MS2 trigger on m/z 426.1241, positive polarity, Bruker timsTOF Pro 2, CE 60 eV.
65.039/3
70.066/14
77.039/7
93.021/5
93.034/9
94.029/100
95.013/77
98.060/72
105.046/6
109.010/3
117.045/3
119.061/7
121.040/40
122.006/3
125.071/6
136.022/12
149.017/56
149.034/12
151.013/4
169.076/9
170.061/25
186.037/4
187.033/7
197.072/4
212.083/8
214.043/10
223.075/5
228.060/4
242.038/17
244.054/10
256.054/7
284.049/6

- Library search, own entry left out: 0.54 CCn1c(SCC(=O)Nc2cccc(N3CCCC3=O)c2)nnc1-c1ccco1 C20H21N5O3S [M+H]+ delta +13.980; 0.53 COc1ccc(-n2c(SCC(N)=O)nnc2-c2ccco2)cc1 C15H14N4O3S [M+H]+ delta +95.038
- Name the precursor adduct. [M+H]+
- Anyone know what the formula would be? C20H19N5O4S
- Annotated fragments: 244.054 C12H10N3OS+, 242.038 C12H8N3OS+, 149.034 C7H5N2O2+, 121.040 C6H5N2O+, 98.060 C5H8NO+, 95.013 C5H3O2+, 94.029 C5H4NO+, 70.066 C4H8N+
- Structure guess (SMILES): O=C(CSc1nnc(-c2ccco2)n1-c1ccccc1)NC(=O)CN1CCCC1=O
